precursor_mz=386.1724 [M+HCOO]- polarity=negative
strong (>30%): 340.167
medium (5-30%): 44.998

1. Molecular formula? C19H23N3O3
2. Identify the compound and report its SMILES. c1(Cc2c[nH]cc2C(=O)N2CCN(C(=O)COC)CC2)ccccc1
3. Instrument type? Orbitrap ID-X
4. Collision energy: 20% (normalized)
